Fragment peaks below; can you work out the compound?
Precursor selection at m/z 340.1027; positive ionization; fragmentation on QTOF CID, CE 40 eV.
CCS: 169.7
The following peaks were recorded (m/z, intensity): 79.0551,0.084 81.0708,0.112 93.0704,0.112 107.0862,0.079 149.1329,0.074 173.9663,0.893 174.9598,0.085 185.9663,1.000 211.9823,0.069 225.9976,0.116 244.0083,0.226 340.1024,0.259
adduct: [M+H]+
formula: C15H22BrN3O
smiles: CC1(O)CCCCC1C1CCCN1c1ncncc1Br
name: 2-[1-(5-bromopyrimidin-4-yl)pyrrolidin-2-yl]-1-methylcyclohexan-1-ol
